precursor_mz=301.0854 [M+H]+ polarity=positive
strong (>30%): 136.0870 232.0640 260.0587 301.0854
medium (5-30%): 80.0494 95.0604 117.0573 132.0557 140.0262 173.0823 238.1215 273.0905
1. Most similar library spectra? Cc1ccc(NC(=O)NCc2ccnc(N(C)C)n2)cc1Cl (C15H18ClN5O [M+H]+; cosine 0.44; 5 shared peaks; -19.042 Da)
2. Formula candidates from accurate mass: C7H15Cl2FN8 (+0.2 ppm), C11H22FO2PS2 (-0.5 ppm), C15H13ClN4O (+1.1 ppm), C12H13F5O3 (-1.2 ppm), C9H17FN2O6S (-3.4 ppm); 28 CHNOPSFCl formulas within 5 ppm
3. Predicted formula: C15H13ClN4O
4. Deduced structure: Cc1cc(C)n(-c2nccnc2Oc2ccc(Cl)cc2)n1
5. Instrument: Orbitrap ID-X
6. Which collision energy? NCE 45
